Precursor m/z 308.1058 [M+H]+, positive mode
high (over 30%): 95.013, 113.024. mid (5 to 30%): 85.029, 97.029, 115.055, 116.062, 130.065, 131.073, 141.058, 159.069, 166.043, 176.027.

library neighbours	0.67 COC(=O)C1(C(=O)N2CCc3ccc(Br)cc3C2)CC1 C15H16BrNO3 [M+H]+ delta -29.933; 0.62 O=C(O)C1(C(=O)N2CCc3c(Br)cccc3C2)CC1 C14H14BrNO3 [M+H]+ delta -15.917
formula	C16H18ClNO3
fragments	166.043 C9H9ClN+, 116.062 C9H8+, 115.055 C9H7+, 113.024 C5H5O3+, 95.013 C5H3O2+
groups	ester, amide, benzene ring, aryl chloride
smiles	CCOC(=O)C1(C(=O)N2CCc3c(Cl)cccc3C2)CC1
instrument	Bruker timsTOF Pro 2
collision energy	60 eV
